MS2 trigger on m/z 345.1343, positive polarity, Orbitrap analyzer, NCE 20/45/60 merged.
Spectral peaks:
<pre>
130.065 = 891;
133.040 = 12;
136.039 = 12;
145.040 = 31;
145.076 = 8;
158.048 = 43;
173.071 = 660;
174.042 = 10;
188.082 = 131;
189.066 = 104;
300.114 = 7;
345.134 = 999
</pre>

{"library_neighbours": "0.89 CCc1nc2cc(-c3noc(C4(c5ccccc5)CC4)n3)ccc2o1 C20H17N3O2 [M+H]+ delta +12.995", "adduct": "[M+H]+", "formula": "C20H16N4O2", "precursor_ion": "C20H17N4O2+", "fragments": "188.082 C10H10N3O+, 130.065 C9H8N+", "smiles": "CCc1nc2cc(-c3noc(Cc4c[nH]c5ccccc45)n3)ccc2o1", "name": "2-ETHYL-5-{5-[(1H-INDOL-3-YL)METHYL]-1,2,4-OXADIAZOL-3-YL}-1,3-BENZOXAZOLE"}
